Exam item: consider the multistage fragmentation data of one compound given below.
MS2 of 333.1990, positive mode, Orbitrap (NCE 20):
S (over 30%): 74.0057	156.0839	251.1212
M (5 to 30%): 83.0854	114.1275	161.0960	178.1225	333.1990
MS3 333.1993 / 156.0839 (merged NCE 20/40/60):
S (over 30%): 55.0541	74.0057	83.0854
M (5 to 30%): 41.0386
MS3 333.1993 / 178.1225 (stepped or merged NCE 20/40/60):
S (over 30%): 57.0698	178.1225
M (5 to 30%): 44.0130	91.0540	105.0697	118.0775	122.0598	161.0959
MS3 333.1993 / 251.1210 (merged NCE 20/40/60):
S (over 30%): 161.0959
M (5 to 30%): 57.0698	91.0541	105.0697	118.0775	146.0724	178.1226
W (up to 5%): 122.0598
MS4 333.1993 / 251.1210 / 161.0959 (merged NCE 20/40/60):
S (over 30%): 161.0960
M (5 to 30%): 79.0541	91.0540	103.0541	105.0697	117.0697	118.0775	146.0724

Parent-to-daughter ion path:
C19H29N2OS+, minus C11H15NO gives C8H14NS+
C19H29N2OS+, minus C8H13NS gives C11H16NO+
C19H29N2OS+, minus C6H10 gives C13H19N2OS+, minus C2H6N2S gives C11H13O+
- Ionized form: [M+H]+
- So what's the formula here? C19H28N2OS
- Canonical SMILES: CC(C)(C)c1ccc(C(=O)NC(=S)N(C)C2CCCCC2)cc1
